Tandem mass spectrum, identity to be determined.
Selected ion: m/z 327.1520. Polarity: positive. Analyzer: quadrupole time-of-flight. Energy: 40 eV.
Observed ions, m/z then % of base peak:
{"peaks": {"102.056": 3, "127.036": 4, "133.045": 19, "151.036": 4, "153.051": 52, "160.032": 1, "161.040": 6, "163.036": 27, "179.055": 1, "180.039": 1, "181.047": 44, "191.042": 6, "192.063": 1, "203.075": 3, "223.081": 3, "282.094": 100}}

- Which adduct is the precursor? [M+H]+
- Assign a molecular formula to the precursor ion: C16H21F2N2O3+
- Main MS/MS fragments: 282.094 C14H14F2NO3+, 181.047 C10H7F2O+, 163.036 C10H5F2+, 153.051 C9H7F2+, 151.036 C9H5F2+, 127.036 C7H5F2+
- Losses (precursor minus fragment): C2H7N (dimethylamine or ethylamine) to 282.094
- What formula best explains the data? C16H20F2N2O3
- Note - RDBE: 7
- What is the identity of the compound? 2-{1-[2-(2,3-difluorophenyl)cyclopropyl]-N-[2-(dimethylamino)ethyl]formamido}acetic acid
- SMILES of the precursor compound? CN(C)CCN(CC(=O)O)C(=O)C1CC1c1cccc(F)c1F
